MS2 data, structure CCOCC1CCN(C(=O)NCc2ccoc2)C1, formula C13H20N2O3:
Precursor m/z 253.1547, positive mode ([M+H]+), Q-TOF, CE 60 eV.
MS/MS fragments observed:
Low [below 5%]: m/z 67.0428 [C4H5N+], 67.0553 [C5H7+], 68.0503 [C4H6N+]
Mid [5-30%]: m/z 84.0815 [C5H10N+], 82.0664 [C5H8N+]
High [above 30% of base peak]: m/z 81.0342 [C5H5O+]
Ion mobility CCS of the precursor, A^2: 158.7
